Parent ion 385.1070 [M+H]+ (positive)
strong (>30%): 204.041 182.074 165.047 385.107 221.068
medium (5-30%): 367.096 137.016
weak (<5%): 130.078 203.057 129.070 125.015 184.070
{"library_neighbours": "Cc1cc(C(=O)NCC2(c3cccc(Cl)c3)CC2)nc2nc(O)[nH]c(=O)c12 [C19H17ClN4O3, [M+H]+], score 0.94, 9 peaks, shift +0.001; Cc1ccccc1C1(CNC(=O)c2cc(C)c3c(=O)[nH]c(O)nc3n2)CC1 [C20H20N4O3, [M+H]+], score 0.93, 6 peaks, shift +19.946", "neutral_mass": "384.0989", "candidate_formulas": "C15H18FN4O5P (-0.4 ppm), C19H17ClN4O3 (+2.1 ppm), C17H19ClF2N4S (+2.7 ppm), C12H24F3O6PS (+3.6 ppm), C10H18F2N8O2S2 (+9.1 ppm); 175 CHNOPSFCl formulas within 10 ppm", "formula": "C19H17ClN4O3", "groups": "amide; benzene ring; pyridine; pyrimidine; aryl chloride", "smiles": "c1(C(=O)NCC2(c3ccc(Cl)cc3)CC2)cc(C)c2c(=O)[nH]c(O)nc2n1", "instrument": "Bruker timsTOF Pro 2", "collision_energy": "20 eV", "ccs": "186.4"}
